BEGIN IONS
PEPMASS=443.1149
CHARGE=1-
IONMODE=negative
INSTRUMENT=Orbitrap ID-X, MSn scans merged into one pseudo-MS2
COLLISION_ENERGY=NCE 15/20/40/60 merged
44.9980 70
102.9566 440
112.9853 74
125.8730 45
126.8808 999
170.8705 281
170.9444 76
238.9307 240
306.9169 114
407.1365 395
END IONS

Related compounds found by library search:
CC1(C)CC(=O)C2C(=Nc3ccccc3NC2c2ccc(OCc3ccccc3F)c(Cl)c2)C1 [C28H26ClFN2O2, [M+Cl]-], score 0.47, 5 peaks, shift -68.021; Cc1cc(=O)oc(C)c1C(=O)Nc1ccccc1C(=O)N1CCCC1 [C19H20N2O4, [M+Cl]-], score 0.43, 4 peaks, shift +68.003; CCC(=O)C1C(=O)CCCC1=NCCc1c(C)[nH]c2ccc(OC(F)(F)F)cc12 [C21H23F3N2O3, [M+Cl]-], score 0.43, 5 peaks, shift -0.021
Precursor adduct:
[M+Cl]-
What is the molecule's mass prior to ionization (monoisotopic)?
408.1452
Formula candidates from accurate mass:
C20H25ClN2O5 (+0.7 ppm), C16H18F2N8O3 (-3.7 ppm), C18H21F5N2O3 (-4.3 ppm); 84 CHNOPSFCl formulas within 5 ppm
Neutral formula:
C20H25ClN2O5
Ion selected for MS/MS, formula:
C20H25Cl2N2O5-
